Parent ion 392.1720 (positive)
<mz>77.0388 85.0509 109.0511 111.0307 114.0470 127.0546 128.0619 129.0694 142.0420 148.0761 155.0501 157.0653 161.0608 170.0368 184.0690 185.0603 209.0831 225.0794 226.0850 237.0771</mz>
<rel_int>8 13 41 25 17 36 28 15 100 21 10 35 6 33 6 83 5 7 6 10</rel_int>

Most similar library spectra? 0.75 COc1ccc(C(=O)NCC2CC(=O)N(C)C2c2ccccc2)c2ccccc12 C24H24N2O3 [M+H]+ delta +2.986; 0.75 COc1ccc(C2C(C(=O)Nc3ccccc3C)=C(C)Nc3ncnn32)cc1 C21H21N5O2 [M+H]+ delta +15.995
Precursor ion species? [M+H]+
Candidate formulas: C21H21N5O3 (+0.7 ppm), C19H23F2N5S (+1.3 ppm), C20H25NO7 (+4.1 ppm), C18H25N5O3S (-7.9 ppm); 99 CHNOPSFCl formulas within 10 ppm
Elemental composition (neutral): C21H21N5O3
RDBE: 14
Assigned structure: COc1cccc(C2C(C(=O)Nc3ccccc3OC)=C(C)Nc3ncnn32)c1
Instrument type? Bruker timsTOF Pro 2
Collision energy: 60 eV
Collision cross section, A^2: 196.8
